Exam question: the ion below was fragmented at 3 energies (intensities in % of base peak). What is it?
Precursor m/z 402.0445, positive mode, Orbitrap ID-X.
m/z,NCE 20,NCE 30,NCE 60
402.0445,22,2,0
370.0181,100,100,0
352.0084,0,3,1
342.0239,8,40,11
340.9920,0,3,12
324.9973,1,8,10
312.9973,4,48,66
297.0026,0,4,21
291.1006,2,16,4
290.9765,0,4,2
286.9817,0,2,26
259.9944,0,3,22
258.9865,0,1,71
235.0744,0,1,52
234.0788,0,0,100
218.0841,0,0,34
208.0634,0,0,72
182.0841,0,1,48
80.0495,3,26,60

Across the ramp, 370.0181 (C17H13BrN3O2+) is the base peak at the low end and 234.0788 (C15H10N2O+) at the high end.
{"adduct": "[M+H]+", "fragments": "370.0181 C17H13BrN3O2+; 342.0239 C16H13BrN3O+; 340.9920 C16H10BrN2O2+; 312.9973 C15H10BrN2O+; 297.0026 C15H10BrN2+; 291.1006 C17H13N3O2+; 286.9817 C13H8BrN2O+; 259.9944 C12H9BrN2+", "formula": "C18H16BrN3O3", "smiles": "COC(=O)CCC1N=C(c2ccccn2)c2cc(Br)ccc2NC1=O"}
